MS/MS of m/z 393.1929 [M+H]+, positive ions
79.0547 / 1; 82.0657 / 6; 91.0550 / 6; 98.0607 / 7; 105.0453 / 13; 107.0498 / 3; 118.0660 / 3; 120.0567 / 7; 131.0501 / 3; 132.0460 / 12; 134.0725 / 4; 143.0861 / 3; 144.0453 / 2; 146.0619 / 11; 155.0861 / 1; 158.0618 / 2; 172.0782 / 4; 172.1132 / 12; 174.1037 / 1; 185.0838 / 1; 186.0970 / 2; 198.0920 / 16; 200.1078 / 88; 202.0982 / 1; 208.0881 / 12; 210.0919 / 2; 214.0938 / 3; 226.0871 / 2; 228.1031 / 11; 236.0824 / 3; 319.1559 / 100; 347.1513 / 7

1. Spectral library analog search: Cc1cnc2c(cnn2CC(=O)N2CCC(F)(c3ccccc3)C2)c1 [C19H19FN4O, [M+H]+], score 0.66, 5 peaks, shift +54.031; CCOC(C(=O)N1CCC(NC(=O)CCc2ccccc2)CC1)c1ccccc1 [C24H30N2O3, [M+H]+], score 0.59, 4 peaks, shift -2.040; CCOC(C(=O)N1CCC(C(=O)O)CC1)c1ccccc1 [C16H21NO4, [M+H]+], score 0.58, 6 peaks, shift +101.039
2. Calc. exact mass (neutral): 392.1848
3. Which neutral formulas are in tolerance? C22H24N4O3 (+2.0 ppm), C16H26F2N4O5 (-3.8 ppm), C16H29ClN4O5 (+7.6 ppm); 92 CHNOPSFCl formulas within 10 ppm
4. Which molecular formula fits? C22H24N4O3
5. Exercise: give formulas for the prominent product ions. 319.1559 C19H19N4O+, 228.1031 C14H14NO2+, 200.1078 C13H14NO+, 198.0920 C13H12NO+, 172.1132 C12H14N+, 146.0619 C9H8NO+, 132.0460 C8H6NO+, 105.0453 C6H5N2+
6. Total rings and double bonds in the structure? 13
7. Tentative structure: CCOC(C(=O)N1CCC(c2nc(-c3ccccn3)no2)CC1)c1ccccc1
8. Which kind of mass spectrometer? Bruker timsTOF Pro 2
9. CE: 40 eV
10. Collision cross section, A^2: 184.4
